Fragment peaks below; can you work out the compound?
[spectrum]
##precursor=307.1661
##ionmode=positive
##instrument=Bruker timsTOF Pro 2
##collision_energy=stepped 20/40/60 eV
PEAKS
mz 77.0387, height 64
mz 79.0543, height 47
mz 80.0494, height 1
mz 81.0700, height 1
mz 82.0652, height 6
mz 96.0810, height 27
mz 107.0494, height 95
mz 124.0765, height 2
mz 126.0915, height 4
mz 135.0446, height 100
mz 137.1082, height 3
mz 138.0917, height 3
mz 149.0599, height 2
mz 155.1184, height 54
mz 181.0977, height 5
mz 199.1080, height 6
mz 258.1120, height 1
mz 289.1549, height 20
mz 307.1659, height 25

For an [M+H]+ ion, the uncharged species has mass 307.1661 - 1.0073 = 306.1588 Da.
Formula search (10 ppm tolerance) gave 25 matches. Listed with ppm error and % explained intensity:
C9H22N8O2S +0.6 ppm, 77%
C16H22N2O4 +2.8 ppm, 100%
C14H24F2N2OS +3.5 ppm, 76%
C10H23N6O3P +6.2 ppm, 77%
C9H19FN8O3 +7.9 ppm, 77%
Fragments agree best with C16H22N2O4, which has 7 rings plus double bonds and a +2.8 ppm error.
Proposed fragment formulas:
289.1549 C16H21N2O3+, loss of water (H2O)
155.1184 C8H15N2O+, loss of C8H8O3
135.0446 C8H7O2+, loss of C8H16N2O2
107.0494 C7H7O+, loss of C9H16N2O3
96.0810 C6H10N+, loss of C10H13NO4
79.0543 C6H7+, loss of C10H16N2O4
77.0387 C6H5+, loss of C10H18N2O4
Conclusion: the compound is CNC(=O)CC1(O)CCCN(C(=O)c2ccoc2C2CC2)C1, formula C16H22N2O4.
